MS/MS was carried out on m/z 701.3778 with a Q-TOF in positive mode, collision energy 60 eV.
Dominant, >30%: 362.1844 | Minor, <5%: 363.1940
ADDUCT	[2M+Na]+
NEUTRAL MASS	339.1947
FORMULA	C20H25N3O2
FRAGMENTS	362.1844 C20H25N3NaO2+
